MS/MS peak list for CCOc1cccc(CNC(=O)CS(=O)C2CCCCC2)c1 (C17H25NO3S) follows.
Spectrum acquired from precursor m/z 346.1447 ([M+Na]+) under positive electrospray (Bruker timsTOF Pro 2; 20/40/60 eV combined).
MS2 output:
dominant [over 30%]	264.0668 [C11H15NNaO3S+] / 346.1448 [C17H25NNaO3S+]
intermediate [5 to 30%]	215.0920 [C11H14NNaO2+] / 266.0647
minor [up to 5%]	173.1078 / 214.0844 [C11H13NNaO2+]
Ion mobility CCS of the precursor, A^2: 181.3
